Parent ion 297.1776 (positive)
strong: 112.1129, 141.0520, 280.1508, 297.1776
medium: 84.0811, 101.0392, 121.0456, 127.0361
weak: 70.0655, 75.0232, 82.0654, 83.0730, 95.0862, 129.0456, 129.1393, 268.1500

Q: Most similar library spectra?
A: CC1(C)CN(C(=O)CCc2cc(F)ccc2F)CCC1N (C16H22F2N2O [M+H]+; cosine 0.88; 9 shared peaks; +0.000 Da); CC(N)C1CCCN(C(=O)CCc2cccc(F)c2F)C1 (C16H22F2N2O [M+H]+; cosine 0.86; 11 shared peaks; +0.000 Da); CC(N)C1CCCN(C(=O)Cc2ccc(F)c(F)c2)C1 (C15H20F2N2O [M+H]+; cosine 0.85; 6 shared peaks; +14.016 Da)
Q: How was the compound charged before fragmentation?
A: [M+H]+
Q: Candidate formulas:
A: C11H28N4OS2 (-0.4 ppm), C16H22F2N2O (+1.0 ppm), C18H26ClF (-1.3 ppm), C11H20N8O2 (-2.0 ppm), C14H27F2O2P (-4.6 ppm); 18 CHNOPSFCl formulas within 10 ppm
Q: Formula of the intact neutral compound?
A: C16H22F2N2O
Q: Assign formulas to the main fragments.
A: 280.1508 C16H20F2NO+; 141.0520 C8H7F2+; 112.1129 C7H14N+
Q: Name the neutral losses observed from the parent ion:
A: H3N (ammonia) to 280.1508
Q: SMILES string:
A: CC(N)C1CCCN(C(=O)CCc2cc(F)ccc2F)C1
Q: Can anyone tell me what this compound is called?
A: 1-[3-(1-aminoethyl)piperidin-1-yl]-3-(2,5-difluorophenyl)propan-1-one
Q: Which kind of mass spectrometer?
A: Bruker timsTOF Pro 2
Q: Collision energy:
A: stepped 20/40/60 eV
Q: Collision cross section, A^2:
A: 159.7
